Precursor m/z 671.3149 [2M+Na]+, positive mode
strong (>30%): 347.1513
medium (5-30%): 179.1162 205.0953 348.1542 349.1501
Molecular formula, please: C15H24N4O2S. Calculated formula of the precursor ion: C30H48N8NaO4S2+. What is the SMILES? c1(CNC(=O)NCCC(=O)N2CCCCC2)ncc(CC)s1. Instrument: Bruker timsTOF Pro 2. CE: stepped 20/40/60 eV. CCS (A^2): 258.3.
